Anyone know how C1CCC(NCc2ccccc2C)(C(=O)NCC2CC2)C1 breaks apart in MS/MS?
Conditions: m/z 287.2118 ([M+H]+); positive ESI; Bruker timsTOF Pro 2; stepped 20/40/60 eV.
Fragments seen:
77.039 12 C6H5+
79.054 10 C6H7+
103.055 7 C8H7+
105.070 100 C8H9+
188.144 32 C13H18N+
287.212 11 C18H27N2O+
Ion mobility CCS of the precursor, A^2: 175.2
